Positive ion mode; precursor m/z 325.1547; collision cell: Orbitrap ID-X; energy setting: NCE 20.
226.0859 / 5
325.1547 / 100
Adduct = [M+H]+
Neutral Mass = 324.1474
Formula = C19H20N2O3
Fragments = 226.0859 C14H12NO2+
Groups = amide, alcohol, benzene ring, pyridine, pyrrolidine
Smiles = O=C(c1cncc(-c2ccc3c(c2)CCO3)c1)N1CCCC1CO
